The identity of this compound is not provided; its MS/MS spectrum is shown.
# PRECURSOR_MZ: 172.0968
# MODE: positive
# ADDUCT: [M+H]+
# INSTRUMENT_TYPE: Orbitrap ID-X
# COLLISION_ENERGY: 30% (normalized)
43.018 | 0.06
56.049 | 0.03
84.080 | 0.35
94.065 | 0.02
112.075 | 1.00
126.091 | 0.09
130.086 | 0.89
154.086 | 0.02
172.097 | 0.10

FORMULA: C8H13NO3
GROUPS: carboxylic acid, amide, piperidine
SMILES: CC(=O)N1CCC(C(=O)O)CC1
